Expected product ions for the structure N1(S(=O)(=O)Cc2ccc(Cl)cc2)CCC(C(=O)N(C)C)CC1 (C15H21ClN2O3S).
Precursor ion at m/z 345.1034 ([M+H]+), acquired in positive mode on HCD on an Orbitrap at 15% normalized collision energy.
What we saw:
ProductMz | Rel. Int. | Annotation
:--- | :--- | :---
112.0214 | 377 | C5H6NS+
125.0151 | 343 | C7H6Cl+
155.1177 | 58 | C8H15N2O+
185.0742 | 1000 | C8H13N2OS+
203.0847 | 519 | C8H15N2O2S+
236.0836 | 60 | 
281.1416 | 316 | 
345.1028 | 158 | C15H22ClN2O3S+
